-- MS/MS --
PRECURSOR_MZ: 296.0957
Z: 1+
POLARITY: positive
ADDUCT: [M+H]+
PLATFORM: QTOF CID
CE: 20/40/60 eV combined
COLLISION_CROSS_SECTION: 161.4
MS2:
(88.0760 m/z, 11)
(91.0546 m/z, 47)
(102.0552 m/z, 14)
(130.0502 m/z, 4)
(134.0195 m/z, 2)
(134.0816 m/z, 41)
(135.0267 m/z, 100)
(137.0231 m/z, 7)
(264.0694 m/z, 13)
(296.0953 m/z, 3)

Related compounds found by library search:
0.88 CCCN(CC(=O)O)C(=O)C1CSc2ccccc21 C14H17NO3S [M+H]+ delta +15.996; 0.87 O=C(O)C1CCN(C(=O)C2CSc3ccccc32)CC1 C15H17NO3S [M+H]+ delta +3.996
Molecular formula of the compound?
C14H17NO4S
What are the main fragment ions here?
264.0694 C13H14NO3S+; 135.0267 C8H7S+; 134.0816 C5H12NO3+; 102.0552 C4H8NO2+; 91.0546 C7H7+
In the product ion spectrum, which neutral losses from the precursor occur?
CH4O (methanol) to 264.0694
Diagnostic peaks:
91.0546 = benzyl/tropylium
What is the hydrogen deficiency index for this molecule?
7
Substructures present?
carboxylic acid; amide; methoxy; thioether; benzene ring
Please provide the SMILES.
COCCN(CC(=O)O)C(=O)C1CSc2ccccc21
Any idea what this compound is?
2-[1-(2,3-dihydro-1-benzothiophen-3-yl)-N-(2-methoxyethyl)formamido]acetic acid
